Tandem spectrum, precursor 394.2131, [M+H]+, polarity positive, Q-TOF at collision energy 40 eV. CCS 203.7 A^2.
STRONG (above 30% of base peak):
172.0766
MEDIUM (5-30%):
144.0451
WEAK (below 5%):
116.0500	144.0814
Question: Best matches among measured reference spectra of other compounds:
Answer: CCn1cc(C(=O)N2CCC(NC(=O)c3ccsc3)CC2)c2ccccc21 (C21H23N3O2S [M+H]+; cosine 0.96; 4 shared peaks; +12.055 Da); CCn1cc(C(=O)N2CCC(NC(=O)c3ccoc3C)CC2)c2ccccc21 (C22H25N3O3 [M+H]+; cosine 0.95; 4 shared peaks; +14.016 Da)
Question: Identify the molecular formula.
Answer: C23H27N3O3
Question: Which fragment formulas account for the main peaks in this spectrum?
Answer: 172.0766 C11H10NO+, 144.0451 C9H6NO+
Question: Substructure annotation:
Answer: amide, benzene ring, indole, piperidine, furan
Question: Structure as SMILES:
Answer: c12ccccc1c(C(=O)N1CCC(NC(=O)c3cc(C)oc3C)CC1)cn2CC
